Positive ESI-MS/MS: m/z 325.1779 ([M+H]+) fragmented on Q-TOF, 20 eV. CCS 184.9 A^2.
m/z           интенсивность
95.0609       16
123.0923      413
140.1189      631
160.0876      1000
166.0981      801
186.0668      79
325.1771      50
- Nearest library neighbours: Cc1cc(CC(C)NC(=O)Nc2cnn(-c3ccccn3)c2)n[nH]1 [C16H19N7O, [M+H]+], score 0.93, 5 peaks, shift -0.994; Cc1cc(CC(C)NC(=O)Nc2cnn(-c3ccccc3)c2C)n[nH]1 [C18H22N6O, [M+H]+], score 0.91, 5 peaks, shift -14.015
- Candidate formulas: C19H23F3O (+1.6 ppm), C17H20N6O (+2.4 ppm), C12H26FN4O3P (-6.3 ppm), C14H30ClN2O2P (-8.4 ppm), C19H29ClS (+8.6 ppm); 35 CHNOPSFCl formulas within 10 ppm
- Which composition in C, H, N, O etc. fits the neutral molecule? C17H20N6O
- Identify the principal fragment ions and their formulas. 186.0668 C10H8N3O+; 166.0981 C8H12N3O+; 160.0876 C9H10N3+; 140.1189 C7H14N3+; 123.0923 C7H11N2+
- Canonical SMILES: Cc1cc(CC(C)NC(=O)Nc2cnn(-c3ccccc3)c2)n[nH]1
- Compound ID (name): 3-[1-(5-methyl-1H-pyrazol-3-yl)propan-2-yl]-1-(1-phenyl-1H-pyrazol-4-yl)urea
